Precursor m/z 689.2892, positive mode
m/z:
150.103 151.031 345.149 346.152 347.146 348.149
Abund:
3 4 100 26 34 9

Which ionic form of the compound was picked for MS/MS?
[2M+H]+
Based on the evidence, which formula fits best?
C18H21ClN4O
What's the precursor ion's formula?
C36H43Cl2N8O2+
What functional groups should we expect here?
amide; benzene ring; aryl chloride
Give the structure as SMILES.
O=C(NCc1nnc2n1CCCCC2)C1(c2cccc(Cl)c2)CC1
Which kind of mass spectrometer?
Bruker timsTOF Pro 2
Collision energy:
stepped 20/40/60 eV
Collision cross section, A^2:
252.9
